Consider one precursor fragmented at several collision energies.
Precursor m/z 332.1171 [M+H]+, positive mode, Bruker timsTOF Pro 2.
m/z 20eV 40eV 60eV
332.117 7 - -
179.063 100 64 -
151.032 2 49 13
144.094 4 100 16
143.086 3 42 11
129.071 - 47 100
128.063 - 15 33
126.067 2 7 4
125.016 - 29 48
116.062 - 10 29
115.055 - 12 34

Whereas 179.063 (C11H12Cl+) is the most intense fragment under gentle conditions, 129.071 (C10H9+) prevails under harsh ones.
1. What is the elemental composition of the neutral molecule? C17H18ClN3O2
2. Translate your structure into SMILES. CC1CC(C(=O)Nc2nccn(C)c2=O)(c2cccc(Cl)c2)C1
